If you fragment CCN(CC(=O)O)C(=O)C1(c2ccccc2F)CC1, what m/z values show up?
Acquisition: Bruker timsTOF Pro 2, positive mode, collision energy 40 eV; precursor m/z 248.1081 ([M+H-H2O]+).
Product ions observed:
91.0545 3% | 109.0463 10% C7H6F+ | 115.0551 56% | 133.0454 30% C9H6F+ | 135.0610 100% C9H8F+
Ion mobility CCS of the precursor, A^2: 150.2
